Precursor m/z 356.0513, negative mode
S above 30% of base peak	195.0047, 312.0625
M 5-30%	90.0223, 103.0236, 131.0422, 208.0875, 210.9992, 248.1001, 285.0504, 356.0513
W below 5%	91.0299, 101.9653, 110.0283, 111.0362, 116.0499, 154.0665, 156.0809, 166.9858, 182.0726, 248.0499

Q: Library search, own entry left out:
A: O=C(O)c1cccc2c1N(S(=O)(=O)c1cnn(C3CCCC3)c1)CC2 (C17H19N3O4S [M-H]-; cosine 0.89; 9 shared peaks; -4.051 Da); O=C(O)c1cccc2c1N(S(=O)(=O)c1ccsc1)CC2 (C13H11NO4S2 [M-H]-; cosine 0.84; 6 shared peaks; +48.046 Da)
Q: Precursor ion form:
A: [M-H]-
Q: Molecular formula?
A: C14H13F2N3O4S
Q: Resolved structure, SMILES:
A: O=C(O)c1cccc2c1N(S(=O)(=O)c1cnn(CC(F)F)c1)CC2
Q: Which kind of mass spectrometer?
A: Bruker timsTOF Pro 2
Q: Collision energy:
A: stepped 20/40/60 eV
Q: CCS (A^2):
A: 168.8
